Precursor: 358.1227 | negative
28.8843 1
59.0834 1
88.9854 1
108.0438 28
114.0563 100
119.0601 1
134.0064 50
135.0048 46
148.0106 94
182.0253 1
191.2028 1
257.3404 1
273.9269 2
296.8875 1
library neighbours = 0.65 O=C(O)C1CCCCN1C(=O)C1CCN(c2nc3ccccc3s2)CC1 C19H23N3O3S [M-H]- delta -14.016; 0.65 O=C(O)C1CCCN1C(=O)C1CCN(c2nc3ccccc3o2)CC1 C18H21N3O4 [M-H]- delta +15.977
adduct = [M-H]-
neutral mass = 359.1304
candidate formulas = C18H21N3O3S (-1.1 ppm), C10H20ClF6N5 (-3.2 ppm), C18H24ClF2NS (+3.8 ppm), C10H22FN5O6S (+6.9 ppm); 80 CHNOPSFCl formulas within 10 ppm
formula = C18H21N3O3S
fragments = 148.0106 C7H4N2S-, 134.0064 C7H4NS-, 114.0563 C5H8NO2-, 108.0438 C6H6NO-
smiles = O=C(O)C1CCCN1C(=O)C1CCN(c2nc3ccccc3s2)CC1
name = (2R)-1-[1-(1,3-benzothiazol-2-yl)piperidine-4-carbonyl]pyrrolidine-2-carboxylic acid
instrument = Bruker timsTOF Pro 2
collision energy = 60 eV
ccs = 201.6
